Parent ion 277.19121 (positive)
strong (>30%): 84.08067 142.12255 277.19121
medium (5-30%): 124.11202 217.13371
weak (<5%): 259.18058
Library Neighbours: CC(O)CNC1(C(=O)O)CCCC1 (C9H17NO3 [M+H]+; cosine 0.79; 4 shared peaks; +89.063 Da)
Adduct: [M+H]+
Formula: C16H24N2O2
Fragments: 217.13371 C13H17N2O+; 142.12255 C8H16NO+; 84.08067 C5H10N+
Rdbe: 6
Smiles: CC(O)CC1CCCN1CC(=O)Nc1ccccc1C
Name: 2-[2-(2-hydroxypropyl)pyrrolidin-1-yl]-N-(2-methylphenyl)acetamide
Instrument: Orbitrap ID-X
Collision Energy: NCE 20%
